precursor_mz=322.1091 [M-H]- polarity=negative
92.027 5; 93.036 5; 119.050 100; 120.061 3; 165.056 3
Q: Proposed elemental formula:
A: C19H17NO4
Q: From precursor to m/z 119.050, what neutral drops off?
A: C11H9NO3
Q: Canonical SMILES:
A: O=C(O)CCc1ccc(OCc2coc(-c3ccccc3)n2)cc1
Q: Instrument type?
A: Bruker timsTOF Pro 2
Q: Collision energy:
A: 40 eV
Q: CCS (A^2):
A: 183.5
